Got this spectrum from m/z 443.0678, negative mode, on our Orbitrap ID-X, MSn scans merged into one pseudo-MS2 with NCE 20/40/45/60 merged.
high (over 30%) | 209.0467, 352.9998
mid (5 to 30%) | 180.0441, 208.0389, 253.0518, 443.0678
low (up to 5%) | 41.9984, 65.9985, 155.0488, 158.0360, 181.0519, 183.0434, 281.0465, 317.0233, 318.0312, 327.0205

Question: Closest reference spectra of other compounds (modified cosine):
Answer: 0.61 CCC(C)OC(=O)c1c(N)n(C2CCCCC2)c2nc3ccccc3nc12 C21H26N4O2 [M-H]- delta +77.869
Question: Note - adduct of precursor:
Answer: [M-H]-
Question: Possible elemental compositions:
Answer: C19H20Cl2F2N4S (-0.7 ppm), C21H18Cl2N4O3 (-1.2 ppm), C24H13FN2O6 (-1.5 ppm), C15H21FO12S (+2.9 ppm); 183 CHNOPSFCl formulas within 5 ppm
Question: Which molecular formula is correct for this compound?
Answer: C21H18Cl2N4O3
Question: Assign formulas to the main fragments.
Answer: 352.9998 C17H7Cl2N4O-, 209.0467 C11H5N4O-, 208.0389 C11H4N4O-
Question: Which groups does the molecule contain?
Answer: ester, methoxy, benzene ring, aryl chloride
Question: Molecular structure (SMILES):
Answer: COCC(C)OC(=O)c1c(N)n(-c2cc(Cl)cc(Cl)c2)c2nc3ccccc3nc12
